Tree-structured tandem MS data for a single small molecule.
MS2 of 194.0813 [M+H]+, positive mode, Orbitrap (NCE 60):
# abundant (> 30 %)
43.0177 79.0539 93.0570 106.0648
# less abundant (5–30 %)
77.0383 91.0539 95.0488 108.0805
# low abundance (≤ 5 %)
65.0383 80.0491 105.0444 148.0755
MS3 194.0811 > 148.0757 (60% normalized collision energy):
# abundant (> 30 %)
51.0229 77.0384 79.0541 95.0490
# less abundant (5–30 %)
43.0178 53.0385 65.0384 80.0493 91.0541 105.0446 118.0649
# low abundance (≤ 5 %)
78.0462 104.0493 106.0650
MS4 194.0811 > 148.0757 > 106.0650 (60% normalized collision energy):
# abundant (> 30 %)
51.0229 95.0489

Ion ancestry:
C10H12NO3+ -(CH2O2)-> C9H10NO+ -(C2H2O)-> C7H8N+
{"formula": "C10H11NO3", "name": "5-acetamido-2-methylbenzoic acid", "smiles": "CC(=O)Nc1ccc(C)c(C(=O)O)c1"}
